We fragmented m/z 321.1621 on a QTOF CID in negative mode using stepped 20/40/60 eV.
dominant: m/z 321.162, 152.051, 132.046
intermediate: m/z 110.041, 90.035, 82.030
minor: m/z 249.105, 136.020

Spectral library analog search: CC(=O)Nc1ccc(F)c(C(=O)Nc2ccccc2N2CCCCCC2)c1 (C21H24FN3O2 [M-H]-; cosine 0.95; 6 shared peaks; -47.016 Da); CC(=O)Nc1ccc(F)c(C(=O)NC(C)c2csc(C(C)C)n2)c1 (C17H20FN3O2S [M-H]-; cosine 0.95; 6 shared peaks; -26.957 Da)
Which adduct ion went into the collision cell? [M-H]-
Possible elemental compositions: C17H23FN2O3 (+0.3 ppm), C10H23FN8OS (-1.8 ppm), C17H26ClF3 (+5.8 ppm), C15H20F2N6 (-7.4 ppm); 26 CHNOPSFCl formulas within 10 ppm
From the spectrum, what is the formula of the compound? C17H23FN2O3
Which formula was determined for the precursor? C17H22FN2O3-
Major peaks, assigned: 152.051 C8H7FNO-, 132.046 C8H6NO-, 110.041 C6H5FN-
Functional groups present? amide; methoxy; benzene ring; aryl fluoride
What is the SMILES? COC1(C)CC(NC(=O)c2cc(NC(C)=O)ccc2F)C1(C)C
